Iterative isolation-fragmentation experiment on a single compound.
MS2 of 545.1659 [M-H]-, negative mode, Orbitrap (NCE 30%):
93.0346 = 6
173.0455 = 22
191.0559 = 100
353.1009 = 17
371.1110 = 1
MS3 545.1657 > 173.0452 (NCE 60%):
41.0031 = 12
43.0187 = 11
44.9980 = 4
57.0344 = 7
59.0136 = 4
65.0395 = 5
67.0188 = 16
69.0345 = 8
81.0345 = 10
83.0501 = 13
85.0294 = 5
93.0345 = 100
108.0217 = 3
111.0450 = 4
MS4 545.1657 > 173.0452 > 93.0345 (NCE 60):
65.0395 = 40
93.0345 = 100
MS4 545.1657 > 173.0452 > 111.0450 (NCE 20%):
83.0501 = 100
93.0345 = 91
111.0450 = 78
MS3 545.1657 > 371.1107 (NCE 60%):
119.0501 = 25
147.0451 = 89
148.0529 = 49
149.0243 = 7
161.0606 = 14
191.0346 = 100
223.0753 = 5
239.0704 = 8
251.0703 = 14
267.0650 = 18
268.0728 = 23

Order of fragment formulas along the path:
C27H29O12- -(C20H20O7)-> C7H9O5- -(CH4O4)-> C6H5O-
C27H29O12- -(C20H20O7)-> C7H9O5- -(CH2O3)-> C6H7O2-
C27H29O12- -(C7H10O5)-> C20H19O7-
Question: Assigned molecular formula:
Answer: C27H30O12
Question: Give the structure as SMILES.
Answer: COc1cc(C2Oc3c(OC)cc(C=CC(=O)OC4CC(O)(C(=O)O)CC(O)C4O)cc3C2CO)ccc1O
